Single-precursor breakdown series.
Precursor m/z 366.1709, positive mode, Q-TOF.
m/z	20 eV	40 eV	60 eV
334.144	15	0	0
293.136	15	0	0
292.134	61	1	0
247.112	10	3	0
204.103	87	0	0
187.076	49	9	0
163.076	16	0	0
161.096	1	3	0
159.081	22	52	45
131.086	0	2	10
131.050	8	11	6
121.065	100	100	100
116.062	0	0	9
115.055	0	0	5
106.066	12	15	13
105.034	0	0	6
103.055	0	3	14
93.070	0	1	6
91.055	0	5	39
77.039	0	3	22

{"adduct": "[M+H]+", "fragments": "334.144 C21H20NO3+; 292.134 C19H18NO2+; 204.103 C12H14NO2+; 187.076 C12H11O2+; 163.076 C10H11O2+; 159.081 C11H11O+; 131.086 C10H11+; 131.050 C9H7O+", "formula": "C22H23NO4", "name": "methyl 3-[2-(6,7-dimethyl-1-benzofuran-3-yl)acetamido]-3-phenylpropanoate", "smiles": "COC(=O)CC(NC(=O)Cc1coc2c(C)c(C)ccc12)c1ccccc1"}
